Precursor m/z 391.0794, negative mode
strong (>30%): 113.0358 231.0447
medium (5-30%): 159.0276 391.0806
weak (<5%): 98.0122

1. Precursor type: [M-H]-
2. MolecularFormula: C18H20N2O4S2
3. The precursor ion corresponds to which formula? C18H19N2O4S2-
4. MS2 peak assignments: 231.0447 C8H11N2O4S-, 159.0276 C10H7S-, 113.0358 C4H5N2O2-
5. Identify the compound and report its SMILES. CN(CC(=O)NC1CCS(=O)(=O)C1)C(=O)c1ccc(-c2ccccc2)s1
6. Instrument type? Bruker timsTOF Pro 2
7. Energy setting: 20 eV
8. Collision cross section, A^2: 197.8
